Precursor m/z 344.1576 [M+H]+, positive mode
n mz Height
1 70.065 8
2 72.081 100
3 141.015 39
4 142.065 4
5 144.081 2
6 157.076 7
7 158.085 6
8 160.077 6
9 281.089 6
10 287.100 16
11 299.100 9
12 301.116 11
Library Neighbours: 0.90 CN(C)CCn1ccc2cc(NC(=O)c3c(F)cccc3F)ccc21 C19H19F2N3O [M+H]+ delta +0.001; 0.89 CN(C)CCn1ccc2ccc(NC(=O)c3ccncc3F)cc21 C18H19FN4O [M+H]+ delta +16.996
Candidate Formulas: C19H19F2N3O (+2.1 ppm), C15H26N3O2PS (+5.8 ppm), C9H23FN7O4P (-8.7 ppm); 49 CHNOPSFCl formulas within 10 ppm
Formula: C19H19F2N3O
Neutral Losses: C2H7N (dimethylamine or ethylamine) to 299.100
Smiles: c1(C(=O)Nc2ccc3ccn(CCN(C)C)c3c2)c(F)cccc1F
Instrument: Bruker timsTOF Pro 2
Collision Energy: 40 eV
Ccs: 175.1
